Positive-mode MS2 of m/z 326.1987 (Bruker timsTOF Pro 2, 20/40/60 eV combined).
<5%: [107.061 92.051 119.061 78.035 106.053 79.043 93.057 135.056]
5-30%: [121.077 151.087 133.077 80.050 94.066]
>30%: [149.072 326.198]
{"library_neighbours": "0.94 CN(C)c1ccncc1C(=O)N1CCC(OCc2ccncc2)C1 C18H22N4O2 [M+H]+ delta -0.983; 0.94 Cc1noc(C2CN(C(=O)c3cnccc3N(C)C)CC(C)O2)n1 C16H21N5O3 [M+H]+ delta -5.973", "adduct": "[M+H-NH3]+", "formula": "C18H26N6O", "fragments": "151.087 C8H11N2O+; 149.072 C8H9N2O+; 133.077 C8H9N2+; 121.077 C7H9N2+; 80.050 C5H6N+", "smiles": "CN(CC1CCCN(C)C1c1ccnn1C)c1ccnc(C(N)=O)c1", "name": "4-[methyl({[(2R,3S)-1-methyl-2-(1-methyl-1H-pyrazol-5-yl)piperidin-3-yl]methyl})amino]pyridine-2-carboxamide"}
